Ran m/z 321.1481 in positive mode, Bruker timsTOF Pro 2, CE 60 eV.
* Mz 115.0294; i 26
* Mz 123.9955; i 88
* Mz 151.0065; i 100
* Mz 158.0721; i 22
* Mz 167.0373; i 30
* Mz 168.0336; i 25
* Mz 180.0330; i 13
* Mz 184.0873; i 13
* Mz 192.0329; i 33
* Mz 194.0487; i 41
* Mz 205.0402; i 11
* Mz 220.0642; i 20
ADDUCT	[M+H]+
FORMULA	C16H21ClN4O
FRAGMENTS	194.0487 C9H9ClN3+; 192.0329 C9H7ClN3+; 167.0373 C8H8ClN2+; 151.0065 C7H4ClN2+; 123.9955 C6H3ClN+
SMILES	Cc1nc(N2CCN(CC(O)C3CC3)CC2)c(Cl)cc1C#N
